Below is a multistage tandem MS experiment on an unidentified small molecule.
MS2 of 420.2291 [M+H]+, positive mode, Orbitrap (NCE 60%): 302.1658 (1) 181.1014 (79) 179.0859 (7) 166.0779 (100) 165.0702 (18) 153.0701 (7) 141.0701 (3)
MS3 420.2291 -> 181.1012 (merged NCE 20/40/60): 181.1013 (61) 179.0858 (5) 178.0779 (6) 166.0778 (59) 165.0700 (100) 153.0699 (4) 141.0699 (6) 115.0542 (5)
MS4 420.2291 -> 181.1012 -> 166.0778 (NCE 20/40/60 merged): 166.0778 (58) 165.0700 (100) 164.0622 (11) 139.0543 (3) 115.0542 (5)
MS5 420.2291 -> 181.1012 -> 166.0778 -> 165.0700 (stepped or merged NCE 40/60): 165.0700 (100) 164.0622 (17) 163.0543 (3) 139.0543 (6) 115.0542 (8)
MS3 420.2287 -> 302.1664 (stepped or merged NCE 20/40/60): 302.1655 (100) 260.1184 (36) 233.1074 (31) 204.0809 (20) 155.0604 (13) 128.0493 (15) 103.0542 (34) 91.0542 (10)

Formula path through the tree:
C25H30N3O3+ -(C11H17N3O3)-> C14H13+ -(CH3)-> C13H10+ -(H)-> C13H9+
formula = C25H29N3O3
smiles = COc1nc(OCc2cccc(-c3ccccc3)c2C)ccc1CNCCNC(C)=O
